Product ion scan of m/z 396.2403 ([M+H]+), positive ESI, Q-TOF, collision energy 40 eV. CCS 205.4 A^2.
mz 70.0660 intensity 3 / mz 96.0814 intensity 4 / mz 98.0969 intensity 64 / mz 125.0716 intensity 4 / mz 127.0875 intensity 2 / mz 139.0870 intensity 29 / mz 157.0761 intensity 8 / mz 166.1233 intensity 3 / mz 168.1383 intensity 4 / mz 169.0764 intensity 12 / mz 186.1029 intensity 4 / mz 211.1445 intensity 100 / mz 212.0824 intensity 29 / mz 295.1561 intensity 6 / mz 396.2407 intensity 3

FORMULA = C22H29N5O2
FRAGMENTS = 212.0824 C12H10N3O+, 211.1445 C11H19N2O2+, 169.0764 C11H9N2+, 139.0870 C7H11N2O+, 98.0969 C6H12N+
RDBE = 11
GROUPS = tertiary amine; urea; benzene ring; piperidine; pyrazole
SMILES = C1COCC1CN1CCC(NC(=O)N2Cc3cnn(-c4ccccc4)c3C2)CC1
